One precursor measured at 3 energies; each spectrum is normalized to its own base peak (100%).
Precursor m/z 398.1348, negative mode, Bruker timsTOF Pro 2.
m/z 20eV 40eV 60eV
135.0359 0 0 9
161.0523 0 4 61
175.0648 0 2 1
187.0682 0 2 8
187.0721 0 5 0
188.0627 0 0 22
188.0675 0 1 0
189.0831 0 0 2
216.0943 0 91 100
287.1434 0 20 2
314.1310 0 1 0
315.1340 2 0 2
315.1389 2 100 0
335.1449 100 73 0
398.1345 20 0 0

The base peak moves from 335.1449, C20H18FN3O-, at the lowest energy to 216.0943, C12H11FN3-, at the highest.
Q: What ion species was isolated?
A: [M-H]-
Q: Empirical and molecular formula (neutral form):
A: C21H22FN3O2S
Q: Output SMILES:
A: CS(=O)Cc1cccc(C(=O)N2CCC(c3nc4c(F)cccc4[nH]3)CC2)c1
Q: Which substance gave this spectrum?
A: 4-fluoro-2-{1-[3-(methanesulfinylmethyl)benzoyl]piperidin-4-yl}-1H-1,3-benzodiazole
